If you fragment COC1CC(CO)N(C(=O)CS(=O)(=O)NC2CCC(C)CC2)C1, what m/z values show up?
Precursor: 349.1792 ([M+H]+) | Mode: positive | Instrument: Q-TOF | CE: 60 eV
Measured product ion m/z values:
strong (>30%): 82.065 [C5H8N+] 168.049
medium (5-30%): 80.050 [C5H6N+] 81.045 97.076 99.027 100.076 [C5H10NO+] 107.061 119.060 120.069 121.076 135.092 140.054 144.102 [C7H14NO2+] 150.038 163.123
Ion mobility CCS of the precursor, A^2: 186.6
